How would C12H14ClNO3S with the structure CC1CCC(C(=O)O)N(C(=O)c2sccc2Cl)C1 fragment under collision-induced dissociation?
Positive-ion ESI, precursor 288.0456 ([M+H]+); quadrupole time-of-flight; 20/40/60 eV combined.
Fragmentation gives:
72.985 4
81.988 4 C4H2S+
98.097 7 C6H12N+
116.957 7 C4H2ClS+
144.952 100 C5H2ClOS+
242.041 18 C11H13ClNOS+
288.046 3 C12H15ClNO3S+
Ion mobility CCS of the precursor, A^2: 157.2
